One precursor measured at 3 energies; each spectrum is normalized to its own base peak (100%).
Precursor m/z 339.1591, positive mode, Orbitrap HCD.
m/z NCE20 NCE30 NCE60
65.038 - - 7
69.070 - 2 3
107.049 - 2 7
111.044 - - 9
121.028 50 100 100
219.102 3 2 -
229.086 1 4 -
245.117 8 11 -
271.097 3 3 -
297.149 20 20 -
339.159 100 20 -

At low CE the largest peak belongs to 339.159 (C21H23O4+); by high CE, 121.028 (C7H5O2+) is largest.
adduct: [M+H]+
fragments: 297.149 C19H21O3+; 245.117 C15H17O3+; 121.028 C7H5O2+
formula: C21H22O4
class: Phenylpropanoids and polyketides > Linear 1,3-diarylpropanoids
smiles: C=C(C)C(C)c1cc(C=CC(=O)c2ccc(O)cc2)c(OC)cc1O
name: Licochalcone E
